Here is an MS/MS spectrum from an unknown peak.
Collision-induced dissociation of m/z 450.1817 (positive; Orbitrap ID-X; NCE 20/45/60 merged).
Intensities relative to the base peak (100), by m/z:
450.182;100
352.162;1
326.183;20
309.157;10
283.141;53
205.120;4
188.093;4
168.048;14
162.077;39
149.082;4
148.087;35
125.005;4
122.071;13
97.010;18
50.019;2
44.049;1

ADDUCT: [M+H]+
FORMULA: C21H23N9OS
SMILES: O=C(Cc1cccs1)NCCn1ncc2c(N3CCN(c4ncccn4)CC3)ncnc21
